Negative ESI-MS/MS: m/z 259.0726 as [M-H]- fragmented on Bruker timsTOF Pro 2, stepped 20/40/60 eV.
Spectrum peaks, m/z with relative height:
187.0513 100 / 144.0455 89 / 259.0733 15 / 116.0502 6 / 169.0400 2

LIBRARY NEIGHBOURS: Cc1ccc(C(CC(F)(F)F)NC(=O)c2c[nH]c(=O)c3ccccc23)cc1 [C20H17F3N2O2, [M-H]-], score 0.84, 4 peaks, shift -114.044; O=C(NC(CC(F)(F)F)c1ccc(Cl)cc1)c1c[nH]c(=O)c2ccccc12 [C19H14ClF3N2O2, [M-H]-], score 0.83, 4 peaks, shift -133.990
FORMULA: C13H12N2O4
SMILES: O=c1[nH]c(C(=O)NCCC(=O)O)cc2ccccc12
